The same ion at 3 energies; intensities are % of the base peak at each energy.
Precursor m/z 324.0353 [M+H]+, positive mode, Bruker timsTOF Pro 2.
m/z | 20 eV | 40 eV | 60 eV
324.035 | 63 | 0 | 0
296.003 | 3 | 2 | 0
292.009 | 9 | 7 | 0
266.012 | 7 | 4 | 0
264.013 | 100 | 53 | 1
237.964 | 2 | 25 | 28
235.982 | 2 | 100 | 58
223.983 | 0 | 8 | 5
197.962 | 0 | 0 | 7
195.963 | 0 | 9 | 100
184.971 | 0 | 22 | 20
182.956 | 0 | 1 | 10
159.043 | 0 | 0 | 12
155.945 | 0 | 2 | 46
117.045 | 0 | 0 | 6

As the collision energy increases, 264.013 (C11H11BrN3+) gives way to 195.963 (C7H5BrN2+) as the dominant ion.
Label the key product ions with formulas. 264.013 C11H11BrN3+, 237.964 C8H5BrN3O+, 235.982 C9H7BrN3+, 195.963 C7H5BrN2+
Molecular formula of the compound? C13H14BrN3O2
Annotated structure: c1cc(Br)c2ncc(NC(=O)C3(OC)CCC3)n2c1
